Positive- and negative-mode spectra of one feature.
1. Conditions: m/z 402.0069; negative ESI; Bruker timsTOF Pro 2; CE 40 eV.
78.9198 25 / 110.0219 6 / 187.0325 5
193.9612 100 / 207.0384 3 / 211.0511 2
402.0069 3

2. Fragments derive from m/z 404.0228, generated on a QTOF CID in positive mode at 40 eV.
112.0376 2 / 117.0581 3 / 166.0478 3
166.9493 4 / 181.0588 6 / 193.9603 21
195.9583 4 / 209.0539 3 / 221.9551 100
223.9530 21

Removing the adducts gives 403.0142 from 402.0069 as [M-H]-, 403.0155 from 404.0228 as [M+H]+.
Which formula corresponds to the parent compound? C15H13BrF3N3O2. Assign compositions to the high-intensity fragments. from the [M+H]+ precursor, 221.9551 C9H5BrNO+, 193.9603 C8H5BrN+, 181.0588 C6H8F3N2O+. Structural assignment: O=C(NC1CCN(CC(F)(F)F)C1=O)c1[nH]c2ccccc2c1Br.
